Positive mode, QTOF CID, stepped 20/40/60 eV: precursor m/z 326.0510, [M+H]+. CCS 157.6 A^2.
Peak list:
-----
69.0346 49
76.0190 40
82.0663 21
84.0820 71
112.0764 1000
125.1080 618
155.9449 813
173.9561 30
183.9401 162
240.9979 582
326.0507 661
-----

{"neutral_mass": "325.0426", "precursor_ion": "C13H17BrN3O2+", "fragments": "240.9979 C9H10BrN2O+; 183.9401 C6H3BrNO+; 155.9449 C5H3BrN+; 125.1080 C7H13N2+; 112.0764 C6H10NO+; 84.0820 C5H10N+; 76.0190 C5H2N+; 69.0346 C4H5O+", "formula": "C13H16BrN3O2", "rdbe": "7", "groups": "amide; lactam; pyridine; aryl bromide", "smiles": "CN(CCN1CCCC1=O)C(=O)c1ncccc1Br"}
